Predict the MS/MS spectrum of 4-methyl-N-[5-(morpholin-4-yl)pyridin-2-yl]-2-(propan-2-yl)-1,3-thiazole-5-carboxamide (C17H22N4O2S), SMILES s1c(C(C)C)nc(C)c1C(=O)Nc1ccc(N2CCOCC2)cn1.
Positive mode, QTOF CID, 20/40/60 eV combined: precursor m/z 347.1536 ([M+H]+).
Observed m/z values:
70.9958 ... 52
92.0503 ... 38
126.0378 ... 43
127.0454 ... 91
135.0925 ... 29
140.0534 ... 231
142.0689 ... 244
163.0871 ... 196
168.0481 ... 258
206.0932 ... 123
329.1440 ... 261
347.1548 ... 999
